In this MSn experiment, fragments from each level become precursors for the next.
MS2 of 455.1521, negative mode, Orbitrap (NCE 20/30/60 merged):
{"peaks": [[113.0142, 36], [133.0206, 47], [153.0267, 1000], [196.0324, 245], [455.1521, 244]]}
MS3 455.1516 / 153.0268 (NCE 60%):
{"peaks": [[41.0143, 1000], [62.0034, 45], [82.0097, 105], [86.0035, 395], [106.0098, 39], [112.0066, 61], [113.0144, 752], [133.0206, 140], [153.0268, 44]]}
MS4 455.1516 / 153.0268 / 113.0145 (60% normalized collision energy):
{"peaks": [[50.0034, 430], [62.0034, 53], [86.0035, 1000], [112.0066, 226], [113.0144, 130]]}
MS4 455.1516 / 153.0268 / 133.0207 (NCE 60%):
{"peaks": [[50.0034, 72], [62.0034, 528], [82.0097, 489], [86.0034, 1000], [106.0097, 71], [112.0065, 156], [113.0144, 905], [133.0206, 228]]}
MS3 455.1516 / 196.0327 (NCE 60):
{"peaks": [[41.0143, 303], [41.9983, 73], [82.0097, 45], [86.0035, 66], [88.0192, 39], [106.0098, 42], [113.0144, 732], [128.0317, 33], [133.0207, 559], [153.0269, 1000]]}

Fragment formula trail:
C23H21F2N4O4-, minus C15H17NO3 gives C8H4F2N3O-
1. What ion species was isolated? [M-H]-
2. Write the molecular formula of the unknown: C23H22F2N4O4
3. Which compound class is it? Benzene and substituted derivatives / Anilides
4. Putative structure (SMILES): O=C(O)CC1CCC(c2ccc(NC(=O)c3nnc(Nc4ccc(F)c(F)c4)o3)cc2)CC1
